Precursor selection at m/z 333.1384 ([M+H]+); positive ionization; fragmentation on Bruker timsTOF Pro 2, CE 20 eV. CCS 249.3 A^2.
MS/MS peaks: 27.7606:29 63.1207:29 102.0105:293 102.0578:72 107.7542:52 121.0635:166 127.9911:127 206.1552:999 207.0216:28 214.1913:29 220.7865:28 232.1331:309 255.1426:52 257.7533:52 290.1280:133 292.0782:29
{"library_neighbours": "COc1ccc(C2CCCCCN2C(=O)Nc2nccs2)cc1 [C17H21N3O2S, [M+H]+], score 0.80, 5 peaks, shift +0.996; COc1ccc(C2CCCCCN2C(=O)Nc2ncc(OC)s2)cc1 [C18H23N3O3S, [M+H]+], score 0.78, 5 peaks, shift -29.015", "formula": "C16H20N4O2S", "fragments": "206.1552 C13H20NO+, 127.9911 C3H2N3OS+", "rdbe": "9", "groups": "methoxy, urea, benzene ring", "smiles": "COc1ccc(C2CCCCCN2C(=O)Nc2nncs2)cc1"}
